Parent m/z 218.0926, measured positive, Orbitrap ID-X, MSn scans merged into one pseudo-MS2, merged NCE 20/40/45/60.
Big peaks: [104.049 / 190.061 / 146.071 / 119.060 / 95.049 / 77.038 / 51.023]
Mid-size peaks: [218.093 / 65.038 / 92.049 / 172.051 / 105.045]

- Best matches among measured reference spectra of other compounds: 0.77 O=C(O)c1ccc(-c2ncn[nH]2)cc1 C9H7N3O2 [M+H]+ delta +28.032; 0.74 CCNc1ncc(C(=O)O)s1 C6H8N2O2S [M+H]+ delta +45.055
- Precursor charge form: [M+H]+
- What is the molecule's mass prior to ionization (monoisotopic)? 217.0851
- Possible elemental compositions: C11H11N3O2 (+0.9 ppm), C6H14F3N3S (-3.4 ppm), C6H12ClN7 (+4.8 ppm); 5 CHNOPSFCl formulas within 5 ppm
- Predicted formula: C11H11N3O2
- Structural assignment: CCn1cnnc1-c1ccc(C(=O)O)cc1
